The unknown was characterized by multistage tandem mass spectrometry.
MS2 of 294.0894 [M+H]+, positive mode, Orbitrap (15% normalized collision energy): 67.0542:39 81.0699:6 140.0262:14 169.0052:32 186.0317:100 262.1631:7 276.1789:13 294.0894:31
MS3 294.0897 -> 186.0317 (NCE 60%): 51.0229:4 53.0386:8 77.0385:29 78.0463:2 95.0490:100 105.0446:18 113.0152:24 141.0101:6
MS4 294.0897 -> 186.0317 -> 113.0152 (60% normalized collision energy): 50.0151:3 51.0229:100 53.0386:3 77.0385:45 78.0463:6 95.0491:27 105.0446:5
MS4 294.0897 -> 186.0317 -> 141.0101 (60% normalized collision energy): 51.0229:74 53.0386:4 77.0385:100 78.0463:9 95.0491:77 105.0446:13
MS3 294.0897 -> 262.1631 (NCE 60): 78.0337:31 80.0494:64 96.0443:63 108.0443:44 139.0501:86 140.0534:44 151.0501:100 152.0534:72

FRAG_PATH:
C15H17ClNO3+ -(C7H8O)-> C8H9ClNO2+ -(C2H3NO2)-> C6H6Cl+
C15H17ClNO3+ -(C7H8O)-> C8H9ClNO2+ -(CH3NO)-> C7H6ClO+
- What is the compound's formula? C15H16ClNO3
- Give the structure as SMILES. C1=CCCC1CC(=O)NC(C(=O)O)c1ccc(Cl)cc1
